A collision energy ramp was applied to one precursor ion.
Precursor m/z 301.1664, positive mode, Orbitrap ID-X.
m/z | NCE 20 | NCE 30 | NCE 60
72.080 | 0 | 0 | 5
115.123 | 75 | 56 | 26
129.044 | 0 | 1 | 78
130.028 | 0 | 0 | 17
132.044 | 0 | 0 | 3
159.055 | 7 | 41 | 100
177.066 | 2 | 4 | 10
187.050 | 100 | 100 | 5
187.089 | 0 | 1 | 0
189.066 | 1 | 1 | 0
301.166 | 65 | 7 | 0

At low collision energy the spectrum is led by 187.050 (C10H7N2O2+); at high energy, 159.055 (C9H7N2O+) takes over.
1. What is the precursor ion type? [M+H]+
2. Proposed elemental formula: C16H20N4O2
3. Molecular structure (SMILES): CCN1CCN(C(=O)Cn2cnc3ccccc3c2=O)CC1
4. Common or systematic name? 3-(2-(4-ethylpiperazin-1-yl)-2-oxoethyl)quinazolin-4(3H)-one
